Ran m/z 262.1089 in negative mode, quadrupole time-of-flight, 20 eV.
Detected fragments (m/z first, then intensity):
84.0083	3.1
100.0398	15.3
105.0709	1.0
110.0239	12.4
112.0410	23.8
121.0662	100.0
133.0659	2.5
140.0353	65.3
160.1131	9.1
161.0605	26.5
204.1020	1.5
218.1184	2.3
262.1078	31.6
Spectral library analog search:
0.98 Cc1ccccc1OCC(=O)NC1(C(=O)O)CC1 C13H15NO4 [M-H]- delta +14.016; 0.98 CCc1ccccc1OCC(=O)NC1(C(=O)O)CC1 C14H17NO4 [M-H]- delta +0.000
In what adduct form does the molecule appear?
[M-H]-
Possible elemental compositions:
C14H17NO4 (+1.6 ppm), C12H19F2NOS (+2.4 ppm), C11H18FNO5 (-2.8 ppm), C5H16F3N7S (+8.3 ppm); 14 CHNOPSFCl formulas within 10 ppm
Top-ranked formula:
C14H17NO4
Formula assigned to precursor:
C14H16NO4-
Elucidated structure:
C(Oc1cc(C)ccc1C)C(=O)NC1(C(=O)O)CC1
Identity:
1-[2-(2,5-dimethylphenoxy)acetamido]cyclopropane-1-carboxylic acid
